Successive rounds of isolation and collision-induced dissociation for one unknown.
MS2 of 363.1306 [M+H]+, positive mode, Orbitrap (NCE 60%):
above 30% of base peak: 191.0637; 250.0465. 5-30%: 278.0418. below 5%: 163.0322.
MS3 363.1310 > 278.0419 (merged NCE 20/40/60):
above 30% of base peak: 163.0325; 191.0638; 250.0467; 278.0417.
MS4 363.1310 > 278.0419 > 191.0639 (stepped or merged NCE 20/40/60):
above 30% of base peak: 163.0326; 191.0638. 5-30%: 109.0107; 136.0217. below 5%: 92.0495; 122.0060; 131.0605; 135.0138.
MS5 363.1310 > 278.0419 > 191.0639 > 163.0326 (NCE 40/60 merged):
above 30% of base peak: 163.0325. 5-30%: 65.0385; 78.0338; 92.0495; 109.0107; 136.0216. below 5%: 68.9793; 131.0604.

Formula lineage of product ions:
C17H23N4OS2+ -(C5H11N)-> C12H12N3OS2+ -(C2HNOS)-> C10H11N2S+ -(C2H4)-> C8H7N2S+
{"formula": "C17H22N4OS2", "smiles": "Nc1nc(SCC(=O)N2CCCCC2)nc2sc3c(c12)CCCC3"}
